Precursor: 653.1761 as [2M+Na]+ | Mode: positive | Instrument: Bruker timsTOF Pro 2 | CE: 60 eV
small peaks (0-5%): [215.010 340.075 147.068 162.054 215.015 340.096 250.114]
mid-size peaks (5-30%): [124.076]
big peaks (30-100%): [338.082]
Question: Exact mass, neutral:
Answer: 315.0929
Question: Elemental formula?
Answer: C17H17NO3S
Question: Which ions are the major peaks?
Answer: 338.082 C17H17NNaO3S+, 124.076 C7H10NO+
Question: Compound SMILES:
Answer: c1c(S(=O)(=O)Cc2ncc(C(C)C)o2)ccc2ccccc12
